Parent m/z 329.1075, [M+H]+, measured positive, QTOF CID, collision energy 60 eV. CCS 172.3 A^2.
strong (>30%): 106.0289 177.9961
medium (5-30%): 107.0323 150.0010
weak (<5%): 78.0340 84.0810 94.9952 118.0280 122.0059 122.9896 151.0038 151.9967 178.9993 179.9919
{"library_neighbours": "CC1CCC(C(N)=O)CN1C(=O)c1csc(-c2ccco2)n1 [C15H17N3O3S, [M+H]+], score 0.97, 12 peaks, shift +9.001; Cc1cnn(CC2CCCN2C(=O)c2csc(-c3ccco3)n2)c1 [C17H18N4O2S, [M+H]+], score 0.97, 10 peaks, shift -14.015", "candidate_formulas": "C16H16N4O2S (+2.5 ppm), C15H18ClF5 (-4.6 ppm), C8H12F4N8O2 (-5.2 ppm), C14H26Cl2O2S (-8.6 ppm), C13H12N8O3 (-9.2 ppm); 75 CHNOPSFCl formulas within 10 ppm", "formula": "C16H16N4O2S", "precursor_ion": "C16H17N4O2S+", "fragments": "177.9961 C8H4NO2S+, 150.0010 C7H4NOS+, 122.0059 C6H4NS+, 78.0340 C5H4N+", "name": "1-[2-(furan-2-yl)-1,3-thiazole-4-carbonyl]-3-(1H-pyrazol-1-yl)piperidine", "smiles": "O=C(c1csc(-c2ccco2)n1)N1CCCC(n2cccn2)C1"}
